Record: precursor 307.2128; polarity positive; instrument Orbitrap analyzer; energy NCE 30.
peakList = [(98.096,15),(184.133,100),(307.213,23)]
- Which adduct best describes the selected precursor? [M+H]+
- Formulas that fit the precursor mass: C16H26N4O2 (-0.2 ppm), C9H26N10S (-2.4 ppm), C11H27ClN8 (+2.6 ppm), C13H27FN4O3 (-3.9 ppm), C15H30O6 (+4.2 ppm); 7 CHNOPSFCl formulas within 5 ppm
- Formula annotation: C16H26N4O2
- Exercise: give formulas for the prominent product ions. 184.133 C10H18NO2+; 98.096 C6H12N+
- Candidate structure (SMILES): N1(CC2COCCO2)CCCC(N(C)c2ncc(C)cn2)C1
